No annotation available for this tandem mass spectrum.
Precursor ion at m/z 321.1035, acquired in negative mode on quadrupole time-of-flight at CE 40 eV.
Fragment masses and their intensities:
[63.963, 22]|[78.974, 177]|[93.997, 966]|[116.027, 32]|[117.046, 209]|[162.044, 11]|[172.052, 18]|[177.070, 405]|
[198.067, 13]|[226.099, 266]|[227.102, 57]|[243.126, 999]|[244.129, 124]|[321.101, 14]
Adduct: [M-H]-
Formula: C14H18N4O3S
Smiles: CS(=O)(=O)NC1CCCN(C(=O)c2n[nH]c3ccccc23)C1
Name: N-[1-(1H-indazole-3-carbonyl)piperidin-3-yl]methanesulfonamide
